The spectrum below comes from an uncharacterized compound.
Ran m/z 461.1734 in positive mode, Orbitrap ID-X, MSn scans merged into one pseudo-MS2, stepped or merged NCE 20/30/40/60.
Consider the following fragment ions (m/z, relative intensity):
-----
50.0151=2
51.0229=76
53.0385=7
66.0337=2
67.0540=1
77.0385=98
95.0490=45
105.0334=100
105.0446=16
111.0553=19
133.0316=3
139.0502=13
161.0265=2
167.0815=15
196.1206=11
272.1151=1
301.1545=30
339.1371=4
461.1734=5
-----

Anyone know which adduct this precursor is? [M+H]+
Determine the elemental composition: C23H28N2O6S
Candidate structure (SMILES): CCOc1cc(NC(=O)c2ccccc2)c(OCC)cc1NC(=O)CC1CCS(=O)(=O)C1
